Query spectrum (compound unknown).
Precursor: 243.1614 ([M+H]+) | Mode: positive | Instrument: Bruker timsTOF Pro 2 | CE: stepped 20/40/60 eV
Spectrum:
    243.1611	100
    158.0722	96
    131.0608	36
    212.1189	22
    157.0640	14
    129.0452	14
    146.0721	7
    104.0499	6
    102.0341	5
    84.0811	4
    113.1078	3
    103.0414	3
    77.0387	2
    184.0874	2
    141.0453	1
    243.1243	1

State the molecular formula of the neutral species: C14H18N4. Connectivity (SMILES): CNC1CCN(c2ncnc3ccccc23)CC1. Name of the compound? N-methyl-1-(quinazolin-4-yl)piperidin-4-amine.
